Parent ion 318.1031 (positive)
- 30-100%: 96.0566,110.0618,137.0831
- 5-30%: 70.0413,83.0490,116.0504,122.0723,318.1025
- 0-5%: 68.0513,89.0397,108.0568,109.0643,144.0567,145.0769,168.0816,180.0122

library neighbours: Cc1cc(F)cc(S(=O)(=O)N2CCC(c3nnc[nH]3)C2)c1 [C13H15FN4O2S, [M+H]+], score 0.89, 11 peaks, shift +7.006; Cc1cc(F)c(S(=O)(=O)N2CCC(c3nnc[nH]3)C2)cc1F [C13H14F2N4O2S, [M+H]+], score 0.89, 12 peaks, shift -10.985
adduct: [M+H]+
formula: C14H15N5O2S
precursor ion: C14H16N5O2S+
fragments: 137.0831 C6H9N4+, 122.0723 C6H8N3+, 116.0504 C8H6N+, 96.0566 C4H6N3+, 70.0413 C2H4N3+
smiles: Cc1cccc(S(=O)(=O)N2CCC(c3nnc[nH]3)C2)c1C#N
instrument: Bruker timsTOF Pro 2
collision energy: 40 eV
ccs: 169.9
